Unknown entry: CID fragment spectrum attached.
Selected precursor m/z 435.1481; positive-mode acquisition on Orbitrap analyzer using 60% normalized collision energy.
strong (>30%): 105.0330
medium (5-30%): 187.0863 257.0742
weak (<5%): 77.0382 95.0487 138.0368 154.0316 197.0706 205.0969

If [M+H]+ is correct, the neutral compound is 435.1481 - 1.0073 = 434.1408 Da.
Formula: C23H22N4O3S, -1.0 ppm, RDBE 15 (one of 113 candidates at 5 ppm).
Interpreting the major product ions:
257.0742 C14H13N2OS+, loss of C9H10N2O2
205.0969 C11H13N2O2+, loss of C12H10N2OS
105.0330 C7H5O+, loss of C16H18N4O2S; benzoyl
Each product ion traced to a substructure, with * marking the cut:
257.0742 *CCSc1ccc(C(=O)Nc2ccccc2)cn1
205.0969 *CCNC(=O)CNC(=O)c1ccccc1
105.0330 *C(=O)c1ccccc1
Identity: N-PHENYL-6-({2-[2-(PHENYLFORMAMIDO)ACETAMIDO]ETHYL}SULFANYL)PYRIDINE-3-CARBOXAMIDE, C23H22N4O3S, structure O=C(CNC(=O)c1ccccc1)NCCSc1ccc(C(=O)Nc2ccccc2)cn1.
